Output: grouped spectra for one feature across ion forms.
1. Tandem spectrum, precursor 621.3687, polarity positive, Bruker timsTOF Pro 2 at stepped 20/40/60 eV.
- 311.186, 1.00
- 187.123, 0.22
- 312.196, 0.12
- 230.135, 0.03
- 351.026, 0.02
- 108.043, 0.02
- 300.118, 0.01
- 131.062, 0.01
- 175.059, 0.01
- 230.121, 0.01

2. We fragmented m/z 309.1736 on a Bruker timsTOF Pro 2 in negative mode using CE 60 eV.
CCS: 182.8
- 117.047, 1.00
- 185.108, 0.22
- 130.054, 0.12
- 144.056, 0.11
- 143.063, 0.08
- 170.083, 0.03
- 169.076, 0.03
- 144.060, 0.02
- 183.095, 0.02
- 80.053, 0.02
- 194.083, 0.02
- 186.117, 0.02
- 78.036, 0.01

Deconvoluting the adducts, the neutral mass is 310.1807 from 621.3687 as [2M+H]+; 310.1809 from 309.1736 as [M-H]-.
- Identify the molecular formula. C18H22N4O
- Annotate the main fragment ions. from the [M-H]- precursor, 144.056 C8H6N3-, 143.063 C9H7N2-, 130.054 C8H6N2-, 117.047 C7H5N2-
- Structure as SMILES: CC(C)CC(NC(=O)c1cccn1C)c1nc2ccccc2[nH]1
